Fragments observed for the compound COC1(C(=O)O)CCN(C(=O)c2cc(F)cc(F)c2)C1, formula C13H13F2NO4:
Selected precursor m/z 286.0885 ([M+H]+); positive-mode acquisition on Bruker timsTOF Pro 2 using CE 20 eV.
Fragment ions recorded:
{"mzs": [100.076,141.015,208.057,240.084,254.063,286.089], "intensities": [40,100,3,58,4,58], "ion": ["C5H10NO+","C7H3F2O+","C11H8F2NO+","C12H12F2NO2+","C12H10F2NO3+","C13H14F2NO4+"]}
CCS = 160.5
